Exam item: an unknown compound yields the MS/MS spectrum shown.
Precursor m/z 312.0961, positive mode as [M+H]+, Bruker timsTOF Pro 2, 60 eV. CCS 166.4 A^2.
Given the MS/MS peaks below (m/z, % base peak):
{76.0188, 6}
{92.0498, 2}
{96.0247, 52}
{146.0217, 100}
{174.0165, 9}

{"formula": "C14H12F3N3O2", "smiles": "COc1ncc(C)cc1NC(=O)c1cccnc1C(F)(F)F", "name": "N-(2-methoxy-5-methylpyridin-3-yl)-2-(trifluoromethyl)pyridine-3-carboxamide"}
